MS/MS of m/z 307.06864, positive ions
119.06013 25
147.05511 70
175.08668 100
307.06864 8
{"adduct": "[M+H]+", "formula": "C13H14N4OS2", "fragments": "175.08668 C10H11N2O+; 147.05511 C8H7N2O+; 119.06013 C7H7N2+", "smiles": "O=c1[nH]c2ccccc2n1CCCSc1nnc(C)s1", "instrument": "Orbitrap ID-X", "collision_energy": "merged NCE 15/20/60"}
